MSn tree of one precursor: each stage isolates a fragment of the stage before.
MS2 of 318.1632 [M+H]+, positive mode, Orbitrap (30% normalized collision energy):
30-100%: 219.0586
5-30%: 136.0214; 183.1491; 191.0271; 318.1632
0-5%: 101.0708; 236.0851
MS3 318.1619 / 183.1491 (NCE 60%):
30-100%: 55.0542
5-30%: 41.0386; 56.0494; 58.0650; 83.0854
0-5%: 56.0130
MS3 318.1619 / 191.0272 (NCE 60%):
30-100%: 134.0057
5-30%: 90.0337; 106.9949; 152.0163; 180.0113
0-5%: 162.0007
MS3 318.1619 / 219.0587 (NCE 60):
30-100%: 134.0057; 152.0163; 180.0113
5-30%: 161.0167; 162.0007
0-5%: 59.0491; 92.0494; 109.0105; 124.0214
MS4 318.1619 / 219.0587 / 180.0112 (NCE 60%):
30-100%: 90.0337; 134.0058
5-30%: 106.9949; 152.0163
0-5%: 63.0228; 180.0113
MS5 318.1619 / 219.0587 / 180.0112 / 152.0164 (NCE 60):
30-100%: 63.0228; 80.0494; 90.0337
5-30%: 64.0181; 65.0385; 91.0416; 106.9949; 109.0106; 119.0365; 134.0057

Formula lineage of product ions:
C17H24N3OS+, minus C7H5NS gives C10H19N2O+
C17H24N3OS+, minus C8H17N gives C9H7N2OS+
C17H24N3OS+, minus C6H13N gives C11H11N2OS+
Question: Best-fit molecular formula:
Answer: C17H23N3OS
Question: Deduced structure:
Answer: O=C(NCCCNC1CCCCC1)c1nc2ccccc2s1
Question: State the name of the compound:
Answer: N-[3-(cyclohexylamino)propyl]-1,3-benzothiazole-2-carboxamide
